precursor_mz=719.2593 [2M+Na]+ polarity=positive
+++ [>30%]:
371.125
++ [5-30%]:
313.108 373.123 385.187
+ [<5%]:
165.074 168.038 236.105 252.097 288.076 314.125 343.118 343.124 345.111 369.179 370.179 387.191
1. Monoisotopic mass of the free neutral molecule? 348.1353
2. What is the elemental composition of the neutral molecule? C17H21ClN4O2
3. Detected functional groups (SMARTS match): amide; alcohol; benzene ring; pyrrolidine; aryl chloride
4. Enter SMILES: Cc1cc(Cl)c(C(=O)N2CCCC2Cn2cc(CO)nn2)cc1C
5. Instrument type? Bruker timsTOF Pro 2
6. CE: 60 eV
7. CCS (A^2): 250.8
